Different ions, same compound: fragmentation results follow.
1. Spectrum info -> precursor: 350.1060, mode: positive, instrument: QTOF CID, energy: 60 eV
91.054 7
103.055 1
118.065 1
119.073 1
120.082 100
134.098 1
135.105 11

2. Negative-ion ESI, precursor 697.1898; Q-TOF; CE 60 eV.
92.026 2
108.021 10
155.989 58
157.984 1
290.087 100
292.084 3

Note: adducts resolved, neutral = 349.0987 from 350.1060 as [M+H]+, 349.0985 from 697.1898 as [2M-H]-.
Formula:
C17H19NO5S
Assigned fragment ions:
from the [2M-H]- precursor, 290.087 C15H16NO3S-, 155.989 C6H4O3S-
Proposed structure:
CCc1ccccc1N(C)S(=O)(=O)c1ccc(OCC(=O)O)cc1
